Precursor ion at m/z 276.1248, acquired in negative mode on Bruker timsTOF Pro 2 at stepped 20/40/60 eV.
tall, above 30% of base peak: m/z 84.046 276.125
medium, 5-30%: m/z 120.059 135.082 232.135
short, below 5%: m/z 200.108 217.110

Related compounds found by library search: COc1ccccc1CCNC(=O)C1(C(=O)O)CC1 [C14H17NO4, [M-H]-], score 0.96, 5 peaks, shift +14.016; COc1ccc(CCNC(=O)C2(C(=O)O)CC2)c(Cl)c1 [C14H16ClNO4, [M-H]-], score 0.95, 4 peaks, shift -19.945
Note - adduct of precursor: [M-H]-
Which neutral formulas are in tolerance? C8H19N7O2S (-0.1 ppm), C15H19NO4 (+2.4 ppm), C13H16FN5O (-6.5 ppm), C12H23NO4S (-9.8 ppm); 16 CHNOPSFCl formulas within 10 ppm
Which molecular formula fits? C15H19NO4
Can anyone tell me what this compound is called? 1-{[2-(2-methoxy-5-methylphenyl)ethyl]carbamoyl}cyclopropane-1-carboxylic acid
Report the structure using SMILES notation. COc1ccc(C)cc1CCNC(=O)C1(C(=O)O)CC1
